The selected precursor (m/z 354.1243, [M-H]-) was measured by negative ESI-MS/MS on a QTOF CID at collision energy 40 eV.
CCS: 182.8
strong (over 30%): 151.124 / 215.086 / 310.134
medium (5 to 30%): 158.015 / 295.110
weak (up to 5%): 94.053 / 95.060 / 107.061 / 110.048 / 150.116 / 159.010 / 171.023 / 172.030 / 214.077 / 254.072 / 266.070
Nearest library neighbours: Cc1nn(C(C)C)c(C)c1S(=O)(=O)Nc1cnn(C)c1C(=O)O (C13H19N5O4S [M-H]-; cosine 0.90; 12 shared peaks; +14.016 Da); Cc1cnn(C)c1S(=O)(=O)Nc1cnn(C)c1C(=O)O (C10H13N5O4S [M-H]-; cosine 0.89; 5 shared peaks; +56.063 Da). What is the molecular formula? C14H21N5O4S. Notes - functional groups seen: carboxylic acid, sulfonamide, pyrazole. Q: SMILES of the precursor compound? Cc1nn(CC(C)C)c(C)c1S(=O)(=O)Nc1cnn(C)c1C(=O)O.
